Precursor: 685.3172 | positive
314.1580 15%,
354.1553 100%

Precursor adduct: [2M+Na]+. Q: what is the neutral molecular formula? C16H21N5O3. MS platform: Bruker timsTOF Pro 2. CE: 60 eV. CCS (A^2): 251.1.
